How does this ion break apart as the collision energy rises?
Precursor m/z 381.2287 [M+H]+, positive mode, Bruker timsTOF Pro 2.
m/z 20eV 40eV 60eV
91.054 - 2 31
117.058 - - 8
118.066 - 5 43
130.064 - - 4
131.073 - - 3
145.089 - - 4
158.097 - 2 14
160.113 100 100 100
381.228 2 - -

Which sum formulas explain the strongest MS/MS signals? 160.113 C11H14N+, 158.097 C11H12N+, 118.066 C8H8N+, 91.054 C7H7+. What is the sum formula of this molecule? C22H28N4O2. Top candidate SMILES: CN(Cc1ccccc1N1CCCC1)C(=O)c1cc(N2CCOCC2)ccn1.
